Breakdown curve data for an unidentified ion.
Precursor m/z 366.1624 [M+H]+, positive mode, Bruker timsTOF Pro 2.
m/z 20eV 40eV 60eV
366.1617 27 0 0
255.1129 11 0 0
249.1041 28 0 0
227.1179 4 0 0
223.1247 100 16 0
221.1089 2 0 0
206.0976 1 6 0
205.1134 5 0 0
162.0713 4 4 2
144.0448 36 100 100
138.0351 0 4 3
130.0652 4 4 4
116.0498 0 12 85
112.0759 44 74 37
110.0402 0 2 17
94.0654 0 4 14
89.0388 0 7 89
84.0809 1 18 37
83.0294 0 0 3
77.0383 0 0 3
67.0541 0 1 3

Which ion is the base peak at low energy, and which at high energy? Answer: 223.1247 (C12H16FN2O+) and 144.0448 (C9H6NO+), respectively.
{"fragments": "255.1129 C15H15N2O2+, 249.1041 C13H14FN2O2+, 223.1247 C12H16FN2O+, 144.0448 C9H6NO+, 116.0498 C8H6N+, 112.0759 C6H10NO+, 110.0402 C6H5FN+, 94.0654 C6H8N+", "formula": "C21H20FN3O2", "smiles": "C(=O)(c1cc2ccccc2[nH]1)N1CCC(C(=O)Nc2ccc(F)cc2)CC1", "name": "N-(4-fluorophenyl)-1-(1H-indole-2-carbonyl)piperidine-4-carboxamide"}
